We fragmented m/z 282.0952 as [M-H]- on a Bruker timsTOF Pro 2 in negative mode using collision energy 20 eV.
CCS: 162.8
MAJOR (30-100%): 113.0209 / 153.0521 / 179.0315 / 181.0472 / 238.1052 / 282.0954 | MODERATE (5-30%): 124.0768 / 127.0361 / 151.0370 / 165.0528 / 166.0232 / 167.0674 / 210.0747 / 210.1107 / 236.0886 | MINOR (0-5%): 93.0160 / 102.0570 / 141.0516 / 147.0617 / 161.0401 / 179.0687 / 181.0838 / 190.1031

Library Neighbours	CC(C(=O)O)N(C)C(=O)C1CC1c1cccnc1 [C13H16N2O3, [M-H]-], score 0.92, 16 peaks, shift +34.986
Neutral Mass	283.1020
Formula	C14H15F2NO3
Fragments	238.1052 C13H14F2NO-, 179.0315 C10H5F2O-, 153.0521 C9H7F2-
Neutral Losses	CO2 (carbon dioxide) to 238.1052
Smiles	CCN(CC(=O)O)C(=O)C1CC1c1ccc(F)c(F)c1
